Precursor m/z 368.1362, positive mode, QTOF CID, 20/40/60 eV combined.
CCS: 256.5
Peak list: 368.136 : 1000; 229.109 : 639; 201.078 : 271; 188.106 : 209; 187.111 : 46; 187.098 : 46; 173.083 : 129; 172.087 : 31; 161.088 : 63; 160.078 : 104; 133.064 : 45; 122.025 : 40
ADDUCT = [M+H]+
FORMULA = C18H17N5O4
GROUPS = amide, nitro, benzene ring
SMILES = CCn1cnnc1-c1cccc(NC(=O)COc2ccccc2[N+](=O)[O-])c1
